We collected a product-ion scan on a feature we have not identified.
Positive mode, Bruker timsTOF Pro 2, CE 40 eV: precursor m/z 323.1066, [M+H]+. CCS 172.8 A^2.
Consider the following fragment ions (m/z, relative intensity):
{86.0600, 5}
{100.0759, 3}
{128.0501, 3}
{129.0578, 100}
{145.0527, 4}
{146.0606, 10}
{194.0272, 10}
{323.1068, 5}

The [M+H]+ assignment implies a neutral mass of 323.1066 - 1.0073 = 322.0993 Da.
68 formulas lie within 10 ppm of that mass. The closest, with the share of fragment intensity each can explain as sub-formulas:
C13H12F2N6O2 +1.1 ppm, 100%
C15H18N2O4S +1.8 ppm, 100%
C16H11FN6O +4.6 ppm, 100%
Tied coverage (C15H18N2O4S / C13H12F2N6O2). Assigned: C15H18N2O4S | +1.8 ppm | RDBE 8
Breaking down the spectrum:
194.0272 C9H8NO2S+, loss of C6H11NO2
129.0578 C9H7N+, loss of C6H12NO4S
128.0501 C9H6N+, loss of C6H13NO4S
100.0759 C5H10NO+, loss of C10H9NO3S
86.0600 C4H8NO+, loss of C11H11NO3S
Fragment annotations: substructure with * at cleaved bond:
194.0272 *S(=O)(=O)c1cccc2ncccc12
129.0578 *c1cccc2ncccc12
128.0501 *c1cccc2ncccc12
100.0759 *C1CN(*)C(C)CO1
Note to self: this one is CC1COC(CO)CN1S(=O)(=O)c1cccc2ncccc12, C15H18N2O4S.
Some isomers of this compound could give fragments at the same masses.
